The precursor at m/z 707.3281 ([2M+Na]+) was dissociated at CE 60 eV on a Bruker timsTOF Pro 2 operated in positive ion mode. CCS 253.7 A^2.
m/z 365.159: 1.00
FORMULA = C18H22N4O3
